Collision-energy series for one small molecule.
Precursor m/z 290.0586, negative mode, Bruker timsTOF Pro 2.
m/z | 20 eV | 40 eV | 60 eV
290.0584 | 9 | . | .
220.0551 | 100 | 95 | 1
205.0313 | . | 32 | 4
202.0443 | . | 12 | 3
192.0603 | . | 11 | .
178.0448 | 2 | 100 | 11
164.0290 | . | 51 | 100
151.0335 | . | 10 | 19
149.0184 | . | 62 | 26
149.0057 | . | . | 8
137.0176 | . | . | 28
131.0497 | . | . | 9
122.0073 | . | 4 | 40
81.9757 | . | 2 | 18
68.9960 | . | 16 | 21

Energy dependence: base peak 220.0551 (C10H10N3OS-) at low CE -> 164.0290 (C7H6N3S-) at high CE.
ADDUCT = [M-H]-
FORMULA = C11H12F3N3OS
SMILES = C(Nc1ncnc2scc(C)c12)C(C)(O)C(F)(F)F
NAME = 1,1,1-trifluoro-2-methyl-3-({5-methylthieno[2,3-d]pyrimidin-4-yl}amino)propan-2-ol
